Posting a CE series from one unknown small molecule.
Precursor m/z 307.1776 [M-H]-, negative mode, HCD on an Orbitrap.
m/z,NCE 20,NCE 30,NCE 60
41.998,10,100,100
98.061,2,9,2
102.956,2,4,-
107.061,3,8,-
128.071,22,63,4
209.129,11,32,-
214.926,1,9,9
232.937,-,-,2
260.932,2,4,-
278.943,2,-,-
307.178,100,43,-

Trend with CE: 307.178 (C15H23N4O3-) dominant early, 41.998 (CNO-) dominant late.
Q: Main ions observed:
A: 209.129 C11H17N2O2-, 41.998 CNO-
Q: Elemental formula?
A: C15H24N4O3
Q: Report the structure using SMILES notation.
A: CCNC(=O)N1CCCCC1c1nnc(C2CCOCC2)o1
